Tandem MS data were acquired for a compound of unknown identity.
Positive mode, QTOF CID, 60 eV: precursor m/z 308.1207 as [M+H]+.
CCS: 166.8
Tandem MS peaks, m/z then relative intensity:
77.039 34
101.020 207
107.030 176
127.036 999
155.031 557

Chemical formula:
C15H15F2N3O2
2D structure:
Cc1noc(C2CCN(C(=O)c3cc(C)c(F)cc3F)C2)n1
Proper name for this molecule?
5-[1-(2,4-difluoro-5-methylbenzoyl)pyrrolidin-3-yl]-3-methyl-1,2,4-oxadiazole
